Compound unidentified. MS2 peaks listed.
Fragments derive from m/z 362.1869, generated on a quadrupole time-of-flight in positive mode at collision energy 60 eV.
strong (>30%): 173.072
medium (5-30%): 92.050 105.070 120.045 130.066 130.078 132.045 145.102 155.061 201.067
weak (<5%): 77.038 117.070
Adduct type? [M+H]+. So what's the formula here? C22H23N3O2. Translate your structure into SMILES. Cc1ccc(C2CCCN2C(=O)CCc2nc3ccccc3c(=O)[nH]2)cc1.
